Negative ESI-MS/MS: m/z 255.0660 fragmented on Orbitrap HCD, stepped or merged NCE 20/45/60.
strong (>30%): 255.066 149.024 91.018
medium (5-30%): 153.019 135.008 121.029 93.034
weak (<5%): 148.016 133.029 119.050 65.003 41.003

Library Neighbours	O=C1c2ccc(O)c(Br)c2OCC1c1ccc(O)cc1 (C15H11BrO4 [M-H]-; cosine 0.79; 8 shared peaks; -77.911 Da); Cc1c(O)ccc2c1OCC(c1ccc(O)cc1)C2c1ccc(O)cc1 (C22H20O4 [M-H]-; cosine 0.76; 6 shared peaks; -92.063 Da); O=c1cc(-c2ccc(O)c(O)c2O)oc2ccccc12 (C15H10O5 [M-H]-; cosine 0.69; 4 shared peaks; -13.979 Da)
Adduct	[M-H]-
Formula	C15H12O4
Fragments	149.024 C8H5O3-, 135.008 C7H3O3-, 121.029 C7H5O2-, 93.034 C6H5O-, 91.018 C6H3O-
Class	Isoflavonoids / Isoflavans
Np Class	Shikimates and Phenylpropanoids; Isoflavonoids; Isoflavanones
Smiles	O=C1c2ccc(O)cc2OCC1c1ccc(O)cc1
Name	s-dihydrodaidzein
Reported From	Pericopsis mooniana, Glycyrrhiza uralensis
